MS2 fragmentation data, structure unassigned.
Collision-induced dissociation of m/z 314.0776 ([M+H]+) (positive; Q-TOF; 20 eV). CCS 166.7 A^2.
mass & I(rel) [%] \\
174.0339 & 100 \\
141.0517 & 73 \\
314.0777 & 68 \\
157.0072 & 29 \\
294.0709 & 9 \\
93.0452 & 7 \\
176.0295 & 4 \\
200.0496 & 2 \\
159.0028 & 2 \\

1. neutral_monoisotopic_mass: 313.0697
2. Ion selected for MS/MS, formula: C13H14F2N3O2S+
3. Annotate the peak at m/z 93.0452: C5H5N2+
4. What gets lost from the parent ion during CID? FH (hydrogen fluoride) to 294.0709
5. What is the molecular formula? C13H13F2N3O2S
6. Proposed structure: O=S(N)(=O)c1cccnc1NC(C)c1ccc(F)c(F)c1
7. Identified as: 2-{[1-(3,4-difluorophenyl)ethyl]amino}pyridine-3-sulfonamide
